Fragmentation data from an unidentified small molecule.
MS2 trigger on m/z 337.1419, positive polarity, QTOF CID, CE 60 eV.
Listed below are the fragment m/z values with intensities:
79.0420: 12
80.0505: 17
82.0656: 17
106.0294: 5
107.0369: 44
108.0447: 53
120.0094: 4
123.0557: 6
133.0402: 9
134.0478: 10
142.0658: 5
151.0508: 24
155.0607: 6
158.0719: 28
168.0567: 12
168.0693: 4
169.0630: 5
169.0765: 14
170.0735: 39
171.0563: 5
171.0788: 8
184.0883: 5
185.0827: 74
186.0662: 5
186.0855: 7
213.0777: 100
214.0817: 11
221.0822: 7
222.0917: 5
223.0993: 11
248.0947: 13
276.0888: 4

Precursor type [M+H]+; M(neutral) = 337.1419 - 1.0073 = 336.1346 Da.
Against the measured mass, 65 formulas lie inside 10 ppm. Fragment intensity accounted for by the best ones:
C14H17FN6O3 0.0 ppm, 97%
C15H21N4O3P -1.5 ppm, 93%
C17H16N6O2 +3.4 ppm, 98%
C12H17ClN10 +6.0 ppm, 94%
Scoring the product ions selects C17H16N6O2 (mass error +3.4 ppm, RDBE 13).
So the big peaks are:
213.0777 C11H9N4O+, loss of C6H8N2O
185.0827 C10H9N4+, loss of C7H8N2O2
170.0735 C10H8N3+, loss of C7H9N3O2
151.0508 C7H7N2O2+, loss of C10H10N4
108.0447 C6H6NO+, loss of C11H11N5O
82.0656 C5H8N+, loss of C12H9N5O2
80.0505 C5H6N+, loss of C12H11N5O2
Our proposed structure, c1(C(=O)Nc2ccc(Nc3ncccn3)cc2)cc(C(N)=O)cn1C, matches the formula C17H16N6O2.
